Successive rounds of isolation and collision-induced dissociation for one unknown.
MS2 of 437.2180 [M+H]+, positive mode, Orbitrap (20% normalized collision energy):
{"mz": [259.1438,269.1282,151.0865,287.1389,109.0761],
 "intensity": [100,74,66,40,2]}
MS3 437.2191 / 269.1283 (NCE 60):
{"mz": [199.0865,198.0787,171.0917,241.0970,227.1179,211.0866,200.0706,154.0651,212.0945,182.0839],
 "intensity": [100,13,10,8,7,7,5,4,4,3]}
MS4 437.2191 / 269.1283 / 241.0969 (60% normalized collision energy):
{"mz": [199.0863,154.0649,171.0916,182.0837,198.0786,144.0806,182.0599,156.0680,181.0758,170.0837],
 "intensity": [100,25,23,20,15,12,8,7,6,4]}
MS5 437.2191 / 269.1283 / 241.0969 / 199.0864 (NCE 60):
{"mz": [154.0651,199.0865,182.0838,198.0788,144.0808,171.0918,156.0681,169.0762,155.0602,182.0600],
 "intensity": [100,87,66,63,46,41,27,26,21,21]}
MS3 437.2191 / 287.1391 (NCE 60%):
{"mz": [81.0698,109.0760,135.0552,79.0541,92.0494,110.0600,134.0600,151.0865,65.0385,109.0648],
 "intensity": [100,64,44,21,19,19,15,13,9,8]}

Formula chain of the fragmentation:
C24H29N4O4+, minus C8H12N2O2 gives C16H17N2O2+, minus C2H4 gives C14H13N2O2+, minus C2H2O gives C12H11N2O+
C24H29N4O4+, minus C8H10N2O gives C16H19N2O3+
- Elemental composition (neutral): C24H28N4O4
- Any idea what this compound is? N,N'-bis[3-(acetylamino)phenyl]cyclohexane-1,4-dicarboxamide
- Give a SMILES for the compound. C1CC(C(=O)Nc2cccc(NC(C)=O)c2)CCC1C(=O)Nc1cccc(NC(C)=O)c1
